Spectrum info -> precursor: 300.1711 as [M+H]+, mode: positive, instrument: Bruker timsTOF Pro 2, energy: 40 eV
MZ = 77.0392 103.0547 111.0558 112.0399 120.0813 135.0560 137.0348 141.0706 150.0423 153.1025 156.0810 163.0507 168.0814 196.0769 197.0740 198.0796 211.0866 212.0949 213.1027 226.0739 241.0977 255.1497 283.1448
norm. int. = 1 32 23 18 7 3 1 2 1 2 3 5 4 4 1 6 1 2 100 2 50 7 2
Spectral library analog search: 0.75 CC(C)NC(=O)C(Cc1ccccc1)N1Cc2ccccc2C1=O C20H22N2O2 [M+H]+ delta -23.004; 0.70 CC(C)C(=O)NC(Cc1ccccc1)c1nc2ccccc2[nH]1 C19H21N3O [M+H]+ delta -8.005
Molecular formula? C17H21N3O2
Proposed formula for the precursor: C17H22N3O2+
Fragmentation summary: 241.0977 C14H13N2O2+; 213.1027 C13H13N2O+; 103.0547 C8H7+
Which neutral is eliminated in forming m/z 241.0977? C3H9N
Which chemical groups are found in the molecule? amide, primary amine, benzene ring, pyridine
Please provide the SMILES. CCCOc1cncc(NC(=O)C(C)(N)c2ccccc2)c1
